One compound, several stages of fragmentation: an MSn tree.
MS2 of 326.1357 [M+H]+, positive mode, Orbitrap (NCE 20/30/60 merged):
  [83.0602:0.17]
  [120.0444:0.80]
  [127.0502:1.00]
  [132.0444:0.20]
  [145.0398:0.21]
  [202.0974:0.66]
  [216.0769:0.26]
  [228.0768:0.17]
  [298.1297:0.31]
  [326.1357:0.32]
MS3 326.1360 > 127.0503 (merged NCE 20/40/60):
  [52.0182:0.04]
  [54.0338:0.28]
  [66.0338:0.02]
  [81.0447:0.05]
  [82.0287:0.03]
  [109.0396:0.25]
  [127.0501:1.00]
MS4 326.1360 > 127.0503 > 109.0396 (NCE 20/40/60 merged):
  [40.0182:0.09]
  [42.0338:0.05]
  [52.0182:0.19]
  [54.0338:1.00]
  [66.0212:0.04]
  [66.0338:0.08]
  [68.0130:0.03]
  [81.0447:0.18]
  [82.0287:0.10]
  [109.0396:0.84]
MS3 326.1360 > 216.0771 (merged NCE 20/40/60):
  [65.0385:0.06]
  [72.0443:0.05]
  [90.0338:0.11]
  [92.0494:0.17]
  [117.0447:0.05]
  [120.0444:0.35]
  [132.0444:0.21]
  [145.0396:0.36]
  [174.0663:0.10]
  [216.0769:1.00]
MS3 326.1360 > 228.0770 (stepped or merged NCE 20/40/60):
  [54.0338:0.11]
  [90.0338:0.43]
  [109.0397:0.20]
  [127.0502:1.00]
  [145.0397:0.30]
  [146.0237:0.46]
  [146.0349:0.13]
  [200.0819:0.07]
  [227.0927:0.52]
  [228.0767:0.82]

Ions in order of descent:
C15H16N7O2+ -(C4H6N4)-> C11H10N3O2+
C15H16N7O2+ -(C3H6N4)-> C12H10N3O2+
Candidate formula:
C15H15N7O2
Inferred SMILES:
Cn1ccnc1C(=O)c1ccc(NC(=O)CCn2cnnn2)cc1
